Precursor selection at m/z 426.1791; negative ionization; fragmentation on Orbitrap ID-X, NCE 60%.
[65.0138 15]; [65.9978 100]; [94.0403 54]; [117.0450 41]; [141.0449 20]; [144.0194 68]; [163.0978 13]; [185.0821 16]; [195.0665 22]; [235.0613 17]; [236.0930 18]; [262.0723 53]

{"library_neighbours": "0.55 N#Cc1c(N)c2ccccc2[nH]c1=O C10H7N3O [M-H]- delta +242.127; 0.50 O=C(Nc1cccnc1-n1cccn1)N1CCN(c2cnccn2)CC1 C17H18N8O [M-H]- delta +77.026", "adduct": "[M-H]-", "candidate_formulas": "C14H22F5N9O (-0.9 ppm), C22H21N9O (-1.2 ppm), C17H30FNO10 (+2.3 ppm), C12H27F5N7O2P (-4.7 ppm); 61 CHNOPSFCl formulas within 5 ppm", "formula": "C22H21N9O", "fragments": "262.0723 C14H8N5O-, 236.0930 C13H10N5-, 163.0978 C8H11N4-, 144.0194 C7H2N3O-, 117.0450 C7H5N2-, 94.0403 C4H4N3-, 65.0138 C3HN2-", "rdbe": "17", "smiles": "O=C(c1cn(-c2cc(Nc3ccccc3)ncn2)cn1)N1CCN(c2ncccn2)CC1", "name": "N-PHENYL-6-{4-[4-(PYRIMIDIN-2-YL)PIPERAZINE-1-CARBONYL]-1H-IMIDAZOL-1-YL}PYRIMIDIN-4-AMINE"}
